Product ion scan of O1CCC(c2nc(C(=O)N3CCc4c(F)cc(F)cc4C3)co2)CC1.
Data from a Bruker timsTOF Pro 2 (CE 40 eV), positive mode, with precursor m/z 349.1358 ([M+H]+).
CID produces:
strong (>30%): 150.0554 [C8H8NO2+] 152.0709 [C8H10NO2+] 180.0659 [C9H10NO3+]
medium (5-30%): 79.0548 94.0655 [C6H8N+] 96.0808 [C6H10N+] 106.0657 122.0606 [C7H8NO+] 124.0759 [C7H10NO+] 134.0604 [C8H8NO+] 162.0554 [C9H8NO2+] 198.0762
weak (<5%): 77.0390 [C6H5+] 91.0545 [C7H7+] 107.0494 [C7H7O+] 168.0628 [C9H8F2N+]
Collision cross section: 184.4
